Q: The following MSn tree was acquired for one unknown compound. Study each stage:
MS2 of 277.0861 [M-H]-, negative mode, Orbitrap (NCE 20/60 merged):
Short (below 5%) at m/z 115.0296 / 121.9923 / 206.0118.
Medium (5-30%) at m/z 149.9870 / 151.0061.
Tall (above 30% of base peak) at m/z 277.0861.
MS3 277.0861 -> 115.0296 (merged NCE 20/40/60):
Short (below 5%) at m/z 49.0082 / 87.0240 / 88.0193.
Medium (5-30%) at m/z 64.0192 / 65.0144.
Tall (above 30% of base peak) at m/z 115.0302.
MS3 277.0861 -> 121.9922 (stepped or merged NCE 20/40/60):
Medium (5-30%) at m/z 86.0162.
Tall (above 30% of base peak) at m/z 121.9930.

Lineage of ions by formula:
C13H14ClN4O- -(C6H11ClN2O)-> C7H3N2-
- Formula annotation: C13H15ClN4O
- Output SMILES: N1(C)CCN(C(=O)c2n[nH]c3ccc(Cl)cc23)CC1
